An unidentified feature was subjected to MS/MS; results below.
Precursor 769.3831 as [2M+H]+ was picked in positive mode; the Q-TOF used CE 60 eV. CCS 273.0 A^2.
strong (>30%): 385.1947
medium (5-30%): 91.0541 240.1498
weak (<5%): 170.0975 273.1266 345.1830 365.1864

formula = C20H22F2N6
smiles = FC(F)c1nnc2ccc(N3CC4CCN(Cc5ccccc5)CC4C3)nn12
